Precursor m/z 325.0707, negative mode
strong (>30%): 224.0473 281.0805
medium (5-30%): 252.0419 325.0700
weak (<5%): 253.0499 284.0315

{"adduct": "[M-H]-", "formula": "C18H14O6", "rdbe": "12", "smiles": "CCCc1c(C(=O)O)cc2c(c1O)C(=O)c1c(O)cccc1C2=O", "instrument": "Orbitrap ID-X", "collision_energy": "NCE 20/30/60 merged"}
